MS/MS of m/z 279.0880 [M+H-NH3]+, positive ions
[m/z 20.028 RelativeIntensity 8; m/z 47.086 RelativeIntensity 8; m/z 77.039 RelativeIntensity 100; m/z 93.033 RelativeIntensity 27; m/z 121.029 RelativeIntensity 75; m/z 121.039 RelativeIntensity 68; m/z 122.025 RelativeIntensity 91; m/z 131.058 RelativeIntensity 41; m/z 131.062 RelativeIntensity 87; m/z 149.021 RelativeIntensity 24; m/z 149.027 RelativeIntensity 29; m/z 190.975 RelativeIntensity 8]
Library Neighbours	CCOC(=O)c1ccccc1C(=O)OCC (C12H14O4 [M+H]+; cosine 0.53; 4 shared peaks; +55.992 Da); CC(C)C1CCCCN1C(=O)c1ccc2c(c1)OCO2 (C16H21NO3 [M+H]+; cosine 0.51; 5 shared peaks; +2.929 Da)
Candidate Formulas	C15H13N5O2 (+1.2 ppm), C7H14F5N5O2 (+1.7 ppm), C15H21NOS2 (+2.8 ppm), C13H18N3O3P (-4.4 ppm), C10H19FN3O4P (-8.3 ppm); 28 CHNOPSFCl formulas within 10 ppm
Formula	C15H13N5O2
Diagnostic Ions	77.039 = phenyl
Smiles	NC(=O)c1ccc(OCc2nnnn2-c2ccccc2)cc1
Instrument	Bruker timsTOF Pro 2
Collision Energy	20/40/60 eV combined
Ccs	164.7
